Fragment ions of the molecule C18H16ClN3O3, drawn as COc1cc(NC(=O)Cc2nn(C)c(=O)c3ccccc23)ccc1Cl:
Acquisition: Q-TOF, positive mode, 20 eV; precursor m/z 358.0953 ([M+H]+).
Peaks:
**HIGH [>30%]** 173.072 358.096
**MID [5-30%]** 201.067
Collision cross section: 186.3
